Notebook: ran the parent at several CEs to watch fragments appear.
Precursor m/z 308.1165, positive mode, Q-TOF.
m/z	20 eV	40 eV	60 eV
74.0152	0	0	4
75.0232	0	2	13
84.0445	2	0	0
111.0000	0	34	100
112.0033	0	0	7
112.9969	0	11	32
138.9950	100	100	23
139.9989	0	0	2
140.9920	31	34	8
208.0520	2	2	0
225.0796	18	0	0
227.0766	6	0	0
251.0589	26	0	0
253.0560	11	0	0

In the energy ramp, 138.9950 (C7H4ClO+) starts as the base peak and 111.0000 (C6H4Cl+) ends as it.
What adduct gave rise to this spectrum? [M+H]+. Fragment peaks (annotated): 251.0589 C12H12ClN2O2+; 225.0796 C11H14ClN2O+; 138.9950 C7H4ClO+; 111.0000 C6H4Cl+; 75.0232 C6H3+. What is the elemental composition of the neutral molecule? C15H18ClN3O2. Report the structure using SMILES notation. Clc1cccc(C(=O)N2CCN(C(=O)NC3CC3)CC2)c1. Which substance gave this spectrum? 4-(3-chlorobenzoyl)-N-cyclopropylpiperazine-1-carboxamide.
